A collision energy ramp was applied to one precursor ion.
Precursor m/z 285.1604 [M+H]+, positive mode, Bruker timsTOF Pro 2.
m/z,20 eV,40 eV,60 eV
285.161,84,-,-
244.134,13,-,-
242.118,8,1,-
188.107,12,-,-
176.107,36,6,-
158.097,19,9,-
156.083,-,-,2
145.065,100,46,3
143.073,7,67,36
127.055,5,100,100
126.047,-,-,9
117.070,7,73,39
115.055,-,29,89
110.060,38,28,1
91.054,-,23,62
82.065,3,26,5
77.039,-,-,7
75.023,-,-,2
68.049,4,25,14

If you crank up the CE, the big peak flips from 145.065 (C10H9O+) to 127.055 (C10H7+).
{"fragments": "188.107 C12H14NO+, 176.107 C11H14NO+, 158.097 C11H12N+, 145.065 C10H9O+, 143.073 C10H9N+, 127.055 C10H7+, 117.070 C9H9+, 115.055 C9H7+", "formula": "C17H20N2O2", "name": "N-[(3,5-dimethyl-1,2-oxazol-4-yl)methyl]-N-methyl-2-phenylcyclopropane-1-carboxamide", "smiles": "Cc1noc(C)c1CN(C)C(=O)C1CC1c1ccccc1"}
